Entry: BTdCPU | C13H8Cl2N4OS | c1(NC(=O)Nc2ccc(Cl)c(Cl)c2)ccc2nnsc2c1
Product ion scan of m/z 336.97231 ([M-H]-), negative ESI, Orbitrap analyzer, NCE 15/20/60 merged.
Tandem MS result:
+++ (above 30% of base peak): m/z 150.01292 [C6H4N3S-]
++ (5-30%): m/z 122.00687	159.97255 [C6H4Cl2N-]
+ (below 5%): m/z 336.97116 [C13H7Cl2N4OS-]
